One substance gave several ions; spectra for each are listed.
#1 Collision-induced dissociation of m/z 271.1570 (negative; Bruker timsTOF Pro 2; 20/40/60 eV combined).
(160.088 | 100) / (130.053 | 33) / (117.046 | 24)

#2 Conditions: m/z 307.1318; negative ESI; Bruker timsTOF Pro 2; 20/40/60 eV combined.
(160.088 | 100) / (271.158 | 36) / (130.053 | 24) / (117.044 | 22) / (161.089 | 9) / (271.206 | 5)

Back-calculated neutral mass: 272.1643 from 271.1570 as [M-H]-, 272.1624 from 307.1318 as [M+Cl]-.
Formula: C15H20N4O
Fragments: from the [M+Cl]- precursor, 271.158 C15H19N4O-; 160.088 C9H10N3-; 130.053 C8H6N2-; 117.044 C7H5N2-
Smiles: CN(Cc1nc2ccccc2[nH]1)C(=O)NC1CCCC1
